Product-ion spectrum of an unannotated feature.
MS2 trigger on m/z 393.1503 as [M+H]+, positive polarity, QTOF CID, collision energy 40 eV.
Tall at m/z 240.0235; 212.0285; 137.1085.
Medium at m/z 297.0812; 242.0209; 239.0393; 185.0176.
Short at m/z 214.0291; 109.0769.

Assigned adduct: [M+H]+. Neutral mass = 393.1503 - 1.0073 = 392.1430 Da.
Formula: C20H20N6OS, +2.8 ppm, RDBE 14 (one of 143 candidates at 10 ppm).
Top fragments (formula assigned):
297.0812 C15H13N4OS+, loss of C5H8N2
240.0235 C12H6N3OS+, loss of C8H15N3
239.0393 C12H7N4S+, loss of C8H14N2O
212.0285 C11H6N3S+, loss of C9H15N3O
137.1085 C8H13N2+, loss of C12H8N4OS
109.0769 C6H9N2+, loss of C14H12N4OS
Annotated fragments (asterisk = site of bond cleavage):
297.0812 *CCCNC(=O)c1nccnc1-c1nc2ccccc2s1
240.0235 *C(=O)c1nccnc1-c1nc2ccccc2s1
212.0285 *c1nccnc1-c1nc2ccccc2s1
137.1085 *CCCn1nc(C)cc1C
The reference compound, Cc1cc(C)n(CCCNC(=O)c2nccnc2-c2nc3ccccc3s2)n1, has the formula C20H20N6OS.
